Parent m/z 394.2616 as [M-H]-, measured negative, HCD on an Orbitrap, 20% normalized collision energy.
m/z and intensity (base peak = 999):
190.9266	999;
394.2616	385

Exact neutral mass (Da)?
395.2685
Based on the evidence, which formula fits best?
C23H33N5O
